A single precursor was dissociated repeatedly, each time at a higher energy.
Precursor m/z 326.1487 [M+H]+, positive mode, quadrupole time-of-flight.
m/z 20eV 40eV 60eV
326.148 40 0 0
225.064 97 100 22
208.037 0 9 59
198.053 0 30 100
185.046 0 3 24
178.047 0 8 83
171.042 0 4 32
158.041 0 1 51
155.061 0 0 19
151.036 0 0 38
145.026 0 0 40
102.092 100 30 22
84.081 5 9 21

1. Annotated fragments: 225.064 C11H8F3N2+; 208.037 C11H5F3N+; 145.026 C7H4F3+; 102.092 C5H12NO+; 84.081 C5H10N+
2. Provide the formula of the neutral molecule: C16H18F3N3O
3. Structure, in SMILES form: OC1CCC(NCc2c[nH]nc2-c2ccc(C(F)(F)F)cc2)C1
